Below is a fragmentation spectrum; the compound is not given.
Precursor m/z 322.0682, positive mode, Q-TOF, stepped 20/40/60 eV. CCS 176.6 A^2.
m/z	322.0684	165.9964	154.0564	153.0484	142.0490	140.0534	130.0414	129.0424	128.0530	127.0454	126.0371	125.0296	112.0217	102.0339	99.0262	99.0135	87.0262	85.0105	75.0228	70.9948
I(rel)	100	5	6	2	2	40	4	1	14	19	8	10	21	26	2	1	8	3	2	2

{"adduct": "[M+H]+", "neutral_mass": "321.0606", "precursor_ion": "C14H16N3O2S2+", "formula": "C14H15N3O2S2", "smiles": "c1c(C#N)cccc1S(=O)(=O)NCCc1ncc(CC)s1", "name": "3-cyano-N-[2-(5-ethyl-1,3-thiazol-2-yl)ethyl]benzene-1-sulfonamide"}
